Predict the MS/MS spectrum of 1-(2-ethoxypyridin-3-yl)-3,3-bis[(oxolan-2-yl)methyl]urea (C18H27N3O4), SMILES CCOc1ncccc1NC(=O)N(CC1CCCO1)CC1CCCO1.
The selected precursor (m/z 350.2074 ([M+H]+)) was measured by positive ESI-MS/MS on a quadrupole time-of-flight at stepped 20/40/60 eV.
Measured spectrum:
81.045=7% C4H5N2+, 83.049=5% C5H7O+, 85.065=22% C5H9O+, 91.029=7% C5H3N2+, 102.091=9% C5H12NO+, 109.040=10% C5H5N2O+, 114.092=5% C6H12NO+, 119.024=16% C6H3N2O+, 137.035=100% C6H5N2O2+, 165.066=13% C8H9N2O2+, 168.139=13% C10H18NO+, 184.134=19% C10H18NO2+, 186.150=78% C10H20NO2+, 212.129=22% C11H18NO3+, 214.181=8%, 350.208=97% C18H28N3O4+
